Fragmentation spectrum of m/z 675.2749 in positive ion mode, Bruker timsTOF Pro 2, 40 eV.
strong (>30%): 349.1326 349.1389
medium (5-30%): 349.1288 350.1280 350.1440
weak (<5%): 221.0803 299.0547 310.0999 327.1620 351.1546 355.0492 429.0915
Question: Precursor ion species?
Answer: [2M+Na]+
Question: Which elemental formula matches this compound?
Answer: C16H20F2N2O3
Question: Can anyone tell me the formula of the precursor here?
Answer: C32H40F4N4NaO6+
